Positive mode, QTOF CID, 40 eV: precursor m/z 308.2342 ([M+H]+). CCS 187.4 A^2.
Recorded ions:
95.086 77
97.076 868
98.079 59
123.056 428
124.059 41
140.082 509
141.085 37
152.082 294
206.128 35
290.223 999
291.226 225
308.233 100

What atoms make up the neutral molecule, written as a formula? C17H29N3O2
Compound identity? N-[(4-tert-butyl-1-hydroxycyclohexyl)methyl]-1,3-dimethyl-1H-pyrazole-5-carboxamide
Can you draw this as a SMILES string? Cc1cc(C(=O)NCC2(O)CCC(C(C)(C)C)CC2)n(C)n1
